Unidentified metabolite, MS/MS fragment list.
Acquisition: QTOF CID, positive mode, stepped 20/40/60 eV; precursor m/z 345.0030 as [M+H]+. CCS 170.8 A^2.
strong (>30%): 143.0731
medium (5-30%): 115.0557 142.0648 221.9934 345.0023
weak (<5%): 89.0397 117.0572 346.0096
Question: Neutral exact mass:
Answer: 343.9943
Question: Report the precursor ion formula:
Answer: C11H14BrN4O2S+
Question: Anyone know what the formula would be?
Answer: C11H13BrN4O2S
Question: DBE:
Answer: 7
Question: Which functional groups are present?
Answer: sulfonamide, benzene ring, aryl bromide
Question: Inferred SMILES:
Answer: Cc1cc(Br)ccc1-n1cc(CNS(C)(=O)=O)nn1
